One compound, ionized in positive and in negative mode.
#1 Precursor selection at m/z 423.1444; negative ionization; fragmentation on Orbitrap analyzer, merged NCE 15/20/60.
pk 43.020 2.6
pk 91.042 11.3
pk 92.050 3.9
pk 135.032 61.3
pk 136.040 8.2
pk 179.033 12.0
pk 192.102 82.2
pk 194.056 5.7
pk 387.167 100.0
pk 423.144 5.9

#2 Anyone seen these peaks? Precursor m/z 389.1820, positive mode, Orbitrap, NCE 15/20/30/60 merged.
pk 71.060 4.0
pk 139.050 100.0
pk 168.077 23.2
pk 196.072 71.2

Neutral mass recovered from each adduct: 388.1750 from 423.1444 as [M+Cl]-; 388.1747 from 389.1820 as [M+H]+.
formula: C19H24N4O5
fragments: from the [M+Cl]- precursor, 387.167 C19H23N4O5-; 194.056 C8H8N3O3-; 91.042 C6H5N-
smiles: CCCCOC(=O)c1ccc(NC(=O)CNC(=O)c2cn(C)nc2OC)cc1
